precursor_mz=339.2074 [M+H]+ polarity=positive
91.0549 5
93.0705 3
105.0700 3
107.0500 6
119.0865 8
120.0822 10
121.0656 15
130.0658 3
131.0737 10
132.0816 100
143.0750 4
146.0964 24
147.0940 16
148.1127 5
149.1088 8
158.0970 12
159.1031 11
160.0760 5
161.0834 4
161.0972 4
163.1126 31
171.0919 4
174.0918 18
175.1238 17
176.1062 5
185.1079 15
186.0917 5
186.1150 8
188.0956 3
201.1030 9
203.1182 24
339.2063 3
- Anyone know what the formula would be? C21H26N2O2
- MS2 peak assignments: 203.1182 C12H15N2O+, 163.1126 C11H15O+, 132.0816 C9H10N+
- Identify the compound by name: 2-[3-(propan-2-yl)phenoxy]-N-(1,2,3,4-tetrahydroisoquinolin-8-yl)propanamide
- Annotated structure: CC(Oc1cccc(C(C)C)c1)C(=O)Nc1cccc2c1CNCC2
- MS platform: Bruker timsTOF Pro 2
- Energy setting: 40 eV
- CCS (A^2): 190.0
